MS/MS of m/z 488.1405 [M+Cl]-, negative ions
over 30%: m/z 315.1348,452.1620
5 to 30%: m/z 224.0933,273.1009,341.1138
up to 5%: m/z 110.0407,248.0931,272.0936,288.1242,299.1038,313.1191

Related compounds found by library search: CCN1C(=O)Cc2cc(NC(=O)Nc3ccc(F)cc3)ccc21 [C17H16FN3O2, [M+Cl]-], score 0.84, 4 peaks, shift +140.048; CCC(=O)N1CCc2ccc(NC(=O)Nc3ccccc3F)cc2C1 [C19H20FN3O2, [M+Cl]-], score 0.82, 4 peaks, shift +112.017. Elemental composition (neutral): C25H20FN7O. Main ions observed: 452.1620 C25H19FN7O-, 315.1348 C18H15N6-, 299.1038 C17H11N6-, 224.0933 C12H10N5-, 110.0407 C6H5FN-. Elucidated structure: Cn1cc(-c2ccc3c(Nc4cccc(NC(=O)Nc5cccc(F)c5)c4)ncnc3c2)cn1. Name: SP-96. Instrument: Orbitrap ID-X, MSn scans merged into one pseudo-MS2. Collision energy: NCE 15/20/40/60 merged.
